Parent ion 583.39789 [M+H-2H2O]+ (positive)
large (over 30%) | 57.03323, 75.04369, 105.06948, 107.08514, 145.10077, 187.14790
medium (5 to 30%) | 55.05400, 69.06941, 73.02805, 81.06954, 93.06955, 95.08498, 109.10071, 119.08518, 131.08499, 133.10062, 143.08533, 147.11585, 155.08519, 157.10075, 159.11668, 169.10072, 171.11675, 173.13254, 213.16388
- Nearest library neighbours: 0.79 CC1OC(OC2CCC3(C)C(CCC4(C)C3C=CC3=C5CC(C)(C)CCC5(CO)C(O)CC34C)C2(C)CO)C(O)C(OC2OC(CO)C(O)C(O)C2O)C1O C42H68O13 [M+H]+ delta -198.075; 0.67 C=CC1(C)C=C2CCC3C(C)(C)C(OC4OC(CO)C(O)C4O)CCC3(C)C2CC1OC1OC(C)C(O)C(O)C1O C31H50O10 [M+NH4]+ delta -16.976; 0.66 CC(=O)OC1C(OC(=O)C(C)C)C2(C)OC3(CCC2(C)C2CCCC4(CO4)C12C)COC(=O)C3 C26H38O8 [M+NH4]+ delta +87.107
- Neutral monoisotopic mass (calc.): 618.4132
- Empirical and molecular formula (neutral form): C36H58O8
- Fragment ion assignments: 187.14790 C14H19+; 75.04369 C3H7O2+; 57.03323 C3H5O+
- Class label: Lipids and lipid-like molecules / Prenol lipids
- Structure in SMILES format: C12(C)CC(O)C34CCC(C)(C)CC3C1(C=CC1C3(C)CCC(OC5OC(C)C(O)C(O)C5O)C(C)(CO)C3CCC12C)OC4
- Which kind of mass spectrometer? Orbitrap ID-X
- Collision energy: NCE 60
